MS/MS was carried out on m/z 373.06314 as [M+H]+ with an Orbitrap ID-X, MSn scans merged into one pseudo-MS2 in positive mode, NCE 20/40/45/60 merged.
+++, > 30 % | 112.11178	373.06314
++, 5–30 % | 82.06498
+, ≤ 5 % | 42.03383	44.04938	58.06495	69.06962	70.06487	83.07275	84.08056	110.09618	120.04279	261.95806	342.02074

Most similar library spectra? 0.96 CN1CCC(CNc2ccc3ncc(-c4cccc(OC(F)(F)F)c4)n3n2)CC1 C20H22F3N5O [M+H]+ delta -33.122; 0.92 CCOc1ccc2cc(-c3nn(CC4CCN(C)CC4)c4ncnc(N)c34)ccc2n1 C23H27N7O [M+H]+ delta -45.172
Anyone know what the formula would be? C12H17IN6
Key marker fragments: 84.08056 = tetrahydropyridinium (piperidine type)
Give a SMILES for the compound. CN1CCC(Cn2nc(I)c3c(N)ncnc32)CC1
